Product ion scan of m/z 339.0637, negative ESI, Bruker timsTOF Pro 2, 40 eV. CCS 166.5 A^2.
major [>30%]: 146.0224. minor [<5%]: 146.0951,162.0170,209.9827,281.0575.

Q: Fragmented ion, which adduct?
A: [M-H]-
Q: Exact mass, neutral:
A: 340.0705
Q: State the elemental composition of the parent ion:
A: C12H14F3N2O4S-
Q: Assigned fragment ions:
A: 146.0224 C6H3F3N-
Q: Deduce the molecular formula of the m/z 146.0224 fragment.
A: C6H3F3N-
Q: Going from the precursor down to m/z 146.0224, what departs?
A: C6H11NO4S
Q: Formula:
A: C12H15F3N2O4S
Q: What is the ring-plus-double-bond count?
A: 5
Q: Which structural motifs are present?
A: carboxylic acid, sulfonamide, pyridine, trifluoromethyl
Q: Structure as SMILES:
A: CCC(C)N(CC(=O)O)S(=O)(=O)c1cccnc1C(F)(F)F
